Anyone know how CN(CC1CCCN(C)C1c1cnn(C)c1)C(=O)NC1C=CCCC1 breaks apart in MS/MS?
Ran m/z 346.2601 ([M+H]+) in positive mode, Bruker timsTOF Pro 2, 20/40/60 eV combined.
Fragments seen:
79.0545 (2, C6H7+), 94.0657 (4, C6H8N+), 95.0608 (27, C5H7N2+), 96.0813 (3, C6H10N+), 108.0812 (6, C7H10N+), 110.0969 (13, C7H12N+), 120.0689 (3, C7H8N2+), 135.0922 (36, C8H11N2+), 149.1079 (8, C9H13N2+), 161.1078 (6, C10H13N2+), 167.1176 (3, C9H15N2O+), 180.1500 (17, C10H18N3+), 192.1500 (85, C11H18N3+), 223.1921 (13, C12H23N4+), 266.1982 (5, C13H24N5O+), 346.2605 (100, C19H32N5O+)
Collision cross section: 190.2
